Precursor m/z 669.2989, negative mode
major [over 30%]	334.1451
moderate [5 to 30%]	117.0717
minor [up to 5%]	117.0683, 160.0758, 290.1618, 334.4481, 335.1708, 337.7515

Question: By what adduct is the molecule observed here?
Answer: [2M-H]-
Question: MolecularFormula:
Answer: C21H21NO3
Question: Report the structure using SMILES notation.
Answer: O=C(O)C1CN(C(=O)c2cccc3c2CCC3)CC1c1ccccc1
Question: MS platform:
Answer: Bruker timsTOF Pro 2
Question: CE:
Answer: 40 eV
Question: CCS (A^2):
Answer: 258.2
